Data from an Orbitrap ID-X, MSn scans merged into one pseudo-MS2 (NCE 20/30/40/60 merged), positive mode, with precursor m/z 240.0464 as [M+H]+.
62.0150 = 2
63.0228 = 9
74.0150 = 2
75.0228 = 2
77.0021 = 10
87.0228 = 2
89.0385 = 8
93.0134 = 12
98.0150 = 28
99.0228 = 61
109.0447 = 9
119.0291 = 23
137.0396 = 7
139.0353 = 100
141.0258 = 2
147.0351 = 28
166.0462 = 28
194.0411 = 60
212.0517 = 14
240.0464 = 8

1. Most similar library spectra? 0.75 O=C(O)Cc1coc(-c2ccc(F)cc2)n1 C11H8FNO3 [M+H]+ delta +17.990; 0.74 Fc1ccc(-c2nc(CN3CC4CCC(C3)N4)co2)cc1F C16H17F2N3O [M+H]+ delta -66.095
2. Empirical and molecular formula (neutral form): C11H7F2NO3
3. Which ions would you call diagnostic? 109.0447 = fluorobenzyl
4. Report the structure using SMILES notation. c1cc(-c2nc(CC(=O)O)co2)cc(F)c1F
